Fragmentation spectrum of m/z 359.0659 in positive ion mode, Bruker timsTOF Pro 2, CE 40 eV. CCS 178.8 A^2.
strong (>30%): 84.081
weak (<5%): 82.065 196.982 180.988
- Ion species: [M+H]+
- Formulas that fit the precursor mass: C11H12F2N8S2 (-2.3 ppm), C15H19ClN2O2S2 (+2.7 ppm), C10H8F6N6O2 (-7.5 ppm); 151 CHNOPSFCl formulas within 10 ppm
- Molecular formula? C15H19ClN2O2S2
- Predicted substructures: secondary amine; sulfonamide; benzene ring; piperidine; thiophene; aryl chloride
- What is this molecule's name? 5-chloro-N,2-dimethyl-N-(piperidin-4-yl)-1-benzothiophene-3-sulfonamide
- Molecular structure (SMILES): Cc1sc2ccc(Cl)cc2c1S(=O)(=O)N(C)C1CCNCC1
